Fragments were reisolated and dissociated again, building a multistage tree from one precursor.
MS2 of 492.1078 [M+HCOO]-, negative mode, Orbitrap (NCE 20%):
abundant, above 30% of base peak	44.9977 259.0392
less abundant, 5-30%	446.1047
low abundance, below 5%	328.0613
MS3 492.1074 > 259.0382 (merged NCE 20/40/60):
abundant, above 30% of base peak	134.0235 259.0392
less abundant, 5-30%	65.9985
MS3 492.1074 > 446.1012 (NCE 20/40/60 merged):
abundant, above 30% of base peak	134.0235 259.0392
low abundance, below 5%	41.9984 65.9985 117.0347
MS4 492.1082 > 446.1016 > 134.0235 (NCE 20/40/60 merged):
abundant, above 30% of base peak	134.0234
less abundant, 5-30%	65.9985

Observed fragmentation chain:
C24H19ClN5O5- -(CH2O2)-> C23H17ClN5O3-
{"formula": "C23H18ClN5O3", "smiles": "O=C(NCCn1ncc2c(=O)n(Cc3cccc(Cl)c3)cnc21)c1cc2ccccc2o1"}
